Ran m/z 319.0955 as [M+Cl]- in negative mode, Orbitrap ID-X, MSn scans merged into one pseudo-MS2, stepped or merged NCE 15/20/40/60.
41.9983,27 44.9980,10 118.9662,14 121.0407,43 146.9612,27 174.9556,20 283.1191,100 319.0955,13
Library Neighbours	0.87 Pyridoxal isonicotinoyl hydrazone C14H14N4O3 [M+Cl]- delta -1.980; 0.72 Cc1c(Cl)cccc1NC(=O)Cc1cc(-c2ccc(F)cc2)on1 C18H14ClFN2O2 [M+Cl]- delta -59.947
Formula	C15H16N4O2
Fragments	283.1191 C15H15N4O2-; 121.0407 C6H5N2O-; 41.9983 CNO-
Diagnostic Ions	41.9983 = cyanate
Class	Pyridinecarboxylic acids and derivatives
Smiles	CC(CNC(=O)c1cccnc1)NC(=O)c1cccnc1
Name	Nicaraven
